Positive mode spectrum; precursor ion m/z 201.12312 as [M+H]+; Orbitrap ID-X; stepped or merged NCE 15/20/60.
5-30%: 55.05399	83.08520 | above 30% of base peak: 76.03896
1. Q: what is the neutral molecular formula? C9H16N2O3
2. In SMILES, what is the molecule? O=C(O)CNC(=O)NC1CCCCC1
3. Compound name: N-[(CYCLOHEXYLAMINO)CARBONYL]GLYCINE
